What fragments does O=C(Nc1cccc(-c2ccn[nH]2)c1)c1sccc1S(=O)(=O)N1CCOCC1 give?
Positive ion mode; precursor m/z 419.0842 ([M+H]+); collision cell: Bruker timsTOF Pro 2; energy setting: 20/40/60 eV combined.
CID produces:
HIGH (>30%): [332.0163 [C14H10N3O3S2+] 260.0049 [C9H10NO4S2+] 85.0526]
MID (5-30%): [419.0848 [C18H19N4O4S2+] 240.0470 239.0404 174.9523 [C5H3O3S2+] 334.0132 250.0434 [C14H8N3S+] 314.0052 [C14H8N3O2S2+] 268.0542 [C14H10N3OS+] 158.0717 [C9H8N3+] 88.0761 [C4H10NO+] 131.0608 174.0662 223.0378 142.9621 262.0016 210.0374]
LOW (<5%): [222.0375]
Collision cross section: 189.3
